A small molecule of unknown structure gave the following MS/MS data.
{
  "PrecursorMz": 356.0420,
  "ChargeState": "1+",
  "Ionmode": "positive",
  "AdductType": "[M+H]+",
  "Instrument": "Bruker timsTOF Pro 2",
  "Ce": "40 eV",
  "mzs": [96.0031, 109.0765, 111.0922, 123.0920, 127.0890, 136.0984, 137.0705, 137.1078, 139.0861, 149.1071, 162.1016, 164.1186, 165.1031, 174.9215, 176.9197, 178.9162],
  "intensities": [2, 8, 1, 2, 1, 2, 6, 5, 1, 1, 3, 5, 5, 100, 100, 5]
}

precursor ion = C14H19BrN3OS+
formula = C14H18BrN3OS
rdbe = 7
groups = secondary amine, thiophene, imidazole, aryl bromide
smiles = CCn1ccnc1C1OCCC1NCc1sccc1Br
